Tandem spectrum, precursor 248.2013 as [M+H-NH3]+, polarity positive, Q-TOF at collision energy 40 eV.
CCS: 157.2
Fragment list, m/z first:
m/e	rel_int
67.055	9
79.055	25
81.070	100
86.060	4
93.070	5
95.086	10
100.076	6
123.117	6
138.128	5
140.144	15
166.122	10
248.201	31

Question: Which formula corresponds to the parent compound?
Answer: C16H28N2O
Question: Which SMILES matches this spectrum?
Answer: NC1CCC(C(=O)N2CCCCC2C2CCC2)CC1
Question: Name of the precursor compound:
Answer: (1r,4r)-4-(2-cyclobutylpiperidine-1-carbonyl)cyclohexan-1-amine
